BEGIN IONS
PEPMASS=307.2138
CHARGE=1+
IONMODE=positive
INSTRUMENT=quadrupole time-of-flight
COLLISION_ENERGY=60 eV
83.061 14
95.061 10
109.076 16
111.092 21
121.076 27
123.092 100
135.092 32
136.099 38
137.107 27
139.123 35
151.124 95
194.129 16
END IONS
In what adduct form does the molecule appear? [M+H]+. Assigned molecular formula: C16H26N4O2. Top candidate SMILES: CCc1nn(C)c(CC)c1CNC(=O)NC1CC2CCC1O2.
